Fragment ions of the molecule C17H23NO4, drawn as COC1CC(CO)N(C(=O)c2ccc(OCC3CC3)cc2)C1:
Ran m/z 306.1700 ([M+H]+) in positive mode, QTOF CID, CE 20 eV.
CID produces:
114.092  30% = C6H12NO+, 121.029  48% = C7H5O2+, 175.076  100% = C11H11O2+, 306.171  20% = C17H24NO4+
